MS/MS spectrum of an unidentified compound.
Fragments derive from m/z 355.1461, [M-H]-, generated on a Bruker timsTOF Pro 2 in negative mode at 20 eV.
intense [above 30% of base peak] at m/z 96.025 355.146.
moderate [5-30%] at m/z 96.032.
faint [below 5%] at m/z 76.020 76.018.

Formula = C20H21FN2O3
Smiles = O=C(NCC1(c2ccc3c(c2)OCCO3)CCCC1)c1ccncc1F
